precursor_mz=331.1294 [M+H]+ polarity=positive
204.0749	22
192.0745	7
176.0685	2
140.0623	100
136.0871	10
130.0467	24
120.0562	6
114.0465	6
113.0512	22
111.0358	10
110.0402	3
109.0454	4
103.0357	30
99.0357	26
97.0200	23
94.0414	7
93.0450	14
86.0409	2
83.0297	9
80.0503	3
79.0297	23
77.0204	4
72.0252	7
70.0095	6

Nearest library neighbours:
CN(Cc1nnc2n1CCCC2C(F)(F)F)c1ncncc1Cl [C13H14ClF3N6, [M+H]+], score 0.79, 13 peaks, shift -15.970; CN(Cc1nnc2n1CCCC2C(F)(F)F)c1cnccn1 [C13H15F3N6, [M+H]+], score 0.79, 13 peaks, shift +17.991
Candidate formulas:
C10H24ClN4O4P (-0.7 ppm), C11H24Cl2N4O3 (-1.3 ppm), C13H14F4N6 (+1.6 ppm), C10H16ClFN10 (-3.3 ppm), C14H28ClFOS2 (-10.0 ppm); 64 CHNOPSFCl formulas within 10 ppm
Best-fit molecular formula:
C13H14F4N6
What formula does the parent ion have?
C13H15F4N6+
Annotated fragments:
204.0749 C8H9F3N3+; 140.0623 C6H7FN3+; 111.0358 C5H4FN2+; 103.0357 C5H5F2+; 99.0357 C4H4FN2+; 97.0200 C4H2FN2+; 93.0450 C5H5N2+; 79.0297 C4H3N2+
Candidate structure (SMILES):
CN(Cc1nnc2n1CC(C(F)(F)F)CC2)c1nccnc1F
Which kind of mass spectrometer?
Bruker timsTOF Pro 2
CE:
60 eV
CCS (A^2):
166.4
